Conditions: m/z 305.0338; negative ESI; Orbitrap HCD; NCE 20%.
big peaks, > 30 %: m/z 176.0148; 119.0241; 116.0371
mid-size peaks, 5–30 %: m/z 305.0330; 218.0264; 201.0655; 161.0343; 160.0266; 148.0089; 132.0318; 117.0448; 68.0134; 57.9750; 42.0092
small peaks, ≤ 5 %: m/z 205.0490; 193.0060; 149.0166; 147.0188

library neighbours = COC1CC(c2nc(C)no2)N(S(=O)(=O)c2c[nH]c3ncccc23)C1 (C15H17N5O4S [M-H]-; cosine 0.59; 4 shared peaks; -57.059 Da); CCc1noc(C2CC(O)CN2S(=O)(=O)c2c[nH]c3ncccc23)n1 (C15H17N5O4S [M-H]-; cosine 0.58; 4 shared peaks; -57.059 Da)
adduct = [M-H]-
neutral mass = 306.0423
formula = C12H10N4O4S
class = Azoles / Tetrazoles
smiles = O=C(O)c1ccc(-n2nnnc2SC2CCOC2=O)cc1
